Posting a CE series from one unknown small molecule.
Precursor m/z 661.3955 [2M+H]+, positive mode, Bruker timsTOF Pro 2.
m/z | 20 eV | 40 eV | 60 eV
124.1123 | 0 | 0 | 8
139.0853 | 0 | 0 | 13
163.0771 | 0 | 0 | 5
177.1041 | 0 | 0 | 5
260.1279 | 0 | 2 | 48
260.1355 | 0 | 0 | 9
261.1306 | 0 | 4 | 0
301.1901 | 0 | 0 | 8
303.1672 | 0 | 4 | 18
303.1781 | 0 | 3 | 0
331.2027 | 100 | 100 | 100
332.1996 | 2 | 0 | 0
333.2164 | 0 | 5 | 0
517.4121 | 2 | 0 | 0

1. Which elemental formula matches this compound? C19H26N2O3
2. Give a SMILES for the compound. COc1ccc2c(c1)CC(C(=O)N1CCC(N3CCCC3)C1)CO2
3. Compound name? 1'-(6-methoxy-3,4-dihydro-2H-1-benzopyran-3-carbonyl)-1,3'-bipyrrolidine
